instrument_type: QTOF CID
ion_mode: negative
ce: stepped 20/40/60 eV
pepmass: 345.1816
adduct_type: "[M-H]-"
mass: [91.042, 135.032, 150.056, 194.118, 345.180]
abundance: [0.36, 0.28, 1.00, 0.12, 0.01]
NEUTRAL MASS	346.1893
FORMULA	C19H26N2O4
GROUPS	ester; amide; methoxy; benzene ring
SMILES	COC(=O)c1cccc(NC(=O)C2(CC(=O)NC(C)C)CCCC2)c1
